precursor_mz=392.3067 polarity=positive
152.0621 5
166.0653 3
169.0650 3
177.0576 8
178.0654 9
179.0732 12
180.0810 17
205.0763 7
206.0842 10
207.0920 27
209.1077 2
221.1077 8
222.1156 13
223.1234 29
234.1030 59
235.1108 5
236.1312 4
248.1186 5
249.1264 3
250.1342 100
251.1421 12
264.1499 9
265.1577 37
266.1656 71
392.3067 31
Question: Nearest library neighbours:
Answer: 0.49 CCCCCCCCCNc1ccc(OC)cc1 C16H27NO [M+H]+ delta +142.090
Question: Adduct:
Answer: [M]+
Question: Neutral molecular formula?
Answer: C26H38N3+
Question: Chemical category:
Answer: Organoheterocyclic compounds > Quinolines and derivatives > Benzoquinolines
Question: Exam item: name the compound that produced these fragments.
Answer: 3,6-Bis(dimethylamino)-10-nonylacridinium
Question: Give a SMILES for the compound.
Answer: CCCCCCCCC[n+]1c2cc(N(C)C)ccc2cc2ccc(N(C)C)cc21
Question: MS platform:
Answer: Orbitrap ID-X, MSn scans merged into one pseudo-MS2
Question: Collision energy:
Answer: stepped or merged NCE 20/40/60
